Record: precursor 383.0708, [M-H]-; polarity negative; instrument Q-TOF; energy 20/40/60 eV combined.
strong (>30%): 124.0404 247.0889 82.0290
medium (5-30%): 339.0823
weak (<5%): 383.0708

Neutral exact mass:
384.0791
Candidate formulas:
C16H17FN2O6S (-2.8 ppm), C8H17Cl2F3N8O2 (-6.0 ppm), C21H14F2O5 (-7.4 ppm); 194 CHNOPSFCl formulas within 10 ppm
Elemental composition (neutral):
C16H17FN2O6S
Determine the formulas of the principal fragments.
247.0889 C13H12FN2O2-, 124.0404 C6H6NO2-, 82.0290 C4H4NO-
What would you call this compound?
4-[1-(2-fluorophenyl)-5-oxopyrrolidine-3-carbonyl]-1,1-dioxo-1lambda6-thiomorpholine-3-carboxylic acid
SMILES:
O=C(O)C1CS(=O)(=O)CCN1C(=O)C1CC(=O)N(c2ccccc2F)C1
